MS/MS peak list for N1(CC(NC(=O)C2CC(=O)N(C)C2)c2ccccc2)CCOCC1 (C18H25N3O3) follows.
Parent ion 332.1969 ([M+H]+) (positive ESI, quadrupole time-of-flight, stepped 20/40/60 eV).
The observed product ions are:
strong (>30%): 120.0813 [C8H10N+] 190.1232 [C12H16NO+] 202.0869 [C12H12NO2+] 245.1289 [C14H17N2O2+] 332.1973 [C18H26N3O3+]
medium (5-30%): 91.0547 [C7H7+] 98.0605 [C5H8NO+] 103.0548 [C8H7+]
CCS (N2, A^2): 179.8
